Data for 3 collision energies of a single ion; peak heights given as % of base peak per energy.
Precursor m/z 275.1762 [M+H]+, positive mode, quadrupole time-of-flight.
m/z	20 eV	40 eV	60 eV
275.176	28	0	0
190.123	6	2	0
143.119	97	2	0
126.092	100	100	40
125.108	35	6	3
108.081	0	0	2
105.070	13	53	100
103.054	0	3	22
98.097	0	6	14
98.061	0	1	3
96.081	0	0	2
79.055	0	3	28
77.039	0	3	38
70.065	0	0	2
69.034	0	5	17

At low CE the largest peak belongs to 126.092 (C7H12NO+); by high CE, 105.070 (C8H9+) is largest.
1. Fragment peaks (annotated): 143.119 C7H15N2O+; 126.092 C7H12NO+; 125.108 C7H13N2+; 105.070 C8H9+; 103.054 C8H7+; 98.097 C6H12N+; 79.055 C6H7+; 77.039 C6H5+
2. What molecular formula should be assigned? C16H22N2O2
3. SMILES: Cc1cccc(CC(=O)NC(C)CN2CCCC2=O)c1
